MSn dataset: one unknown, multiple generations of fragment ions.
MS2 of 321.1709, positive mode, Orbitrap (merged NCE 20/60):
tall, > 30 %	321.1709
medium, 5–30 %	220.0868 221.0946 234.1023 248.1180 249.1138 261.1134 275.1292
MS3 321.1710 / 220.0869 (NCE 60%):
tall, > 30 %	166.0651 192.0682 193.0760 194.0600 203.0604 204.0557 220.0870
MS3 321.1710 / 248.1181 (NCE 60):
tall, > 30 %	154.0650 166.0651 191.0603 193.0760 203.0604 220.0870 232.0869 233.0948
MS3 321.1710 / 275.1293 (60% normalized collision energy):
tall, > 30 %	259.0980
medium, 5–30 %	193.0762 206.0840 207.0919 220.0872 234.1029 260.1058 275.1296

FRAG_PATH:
C19H21N4O+, minus C5H11NO gives C14H10N3+
C19H21N4O+, minus C3H7NO gives C16H14N3+
C19H21N4O+, minus C2H6O gives C17H15N4+
- Adduct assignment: [M+H]+
- Anyone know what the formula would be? C19H20N4O
- Structure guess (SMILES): CNc1ccc(-c2nc(N3CCOCC3)cc3ccccc23)cn1
